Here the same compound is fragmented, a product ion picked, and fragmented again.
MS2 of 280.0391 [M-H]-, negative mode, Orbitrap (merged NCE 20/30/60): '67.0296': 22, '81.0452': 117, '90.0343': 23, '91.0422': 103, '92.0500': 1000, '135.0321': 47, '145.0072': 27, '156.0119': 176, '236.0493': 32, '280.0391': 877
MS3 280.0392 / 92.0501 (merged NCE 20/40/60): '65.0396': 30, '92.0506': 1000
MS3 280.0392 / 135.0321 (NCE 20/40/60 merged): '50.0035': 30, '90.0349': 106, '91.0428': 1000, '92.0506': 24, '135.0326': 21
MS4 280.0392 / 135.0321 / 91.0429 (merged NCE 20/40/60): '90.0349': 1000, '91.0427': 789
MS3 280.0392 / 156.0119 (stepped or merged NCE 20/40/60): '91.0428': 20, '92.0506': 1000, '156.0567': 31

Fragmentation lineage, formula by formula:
C11H10N3O4S-, minus C5H4N2O4S gives C6H6N-
C11H10N3O4S-, minus C4H5N2O2S gives C7H5NO2-, minus CO2 gives C6H5N-
C11H10N3O4S-, minus C5H4N2O2 gives C6H6NO2S-
FORMULA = C11H11N3O4S
SMILES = Cn1ccc(S(=O)(=O)Nc2cccc(C(=O)O)c2)n1
